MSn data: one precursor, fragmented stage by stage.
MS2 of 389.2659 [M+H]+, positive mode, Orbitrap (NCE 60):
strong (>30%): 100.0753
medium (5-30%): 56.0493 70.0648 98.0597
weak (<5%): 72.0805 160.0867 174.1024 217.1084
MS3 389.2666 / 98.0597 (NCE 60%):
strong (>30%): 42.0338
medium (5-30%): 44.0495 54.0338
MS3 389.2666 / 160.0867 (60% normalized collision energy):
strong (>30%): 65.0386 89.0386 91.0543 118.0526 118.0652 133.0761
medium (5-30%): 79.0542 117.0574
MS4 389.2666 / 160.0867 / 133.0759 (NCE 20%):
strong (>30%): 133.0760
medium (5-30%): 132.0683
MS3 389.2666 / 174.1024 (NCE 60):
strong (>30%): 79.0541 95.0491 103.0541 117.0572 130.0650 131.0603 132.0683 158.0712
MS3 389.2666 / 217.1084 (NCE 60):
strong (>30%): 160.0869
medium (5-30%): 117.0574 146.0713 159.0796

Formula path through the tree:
C20H33N6O2+, minus C15H25N5O gives C5H8NO+
C20H33N6O2+, minus C11H23N3O2 gives C9H10N3+, minus CHN gives C8H9N2+
C20H33N6O2+, minus C10H21N3O2 gives C10H12N3+
C20H33N6O2+, minus C9H20N2O gives C11H13N4O+
Q: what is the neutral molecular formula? C20H32N6O2
Annotation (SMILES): n1ccc(C2CN(C)CC23CN(C(=O)C(C)(C)CN2CCOCC2)C3)nc1N
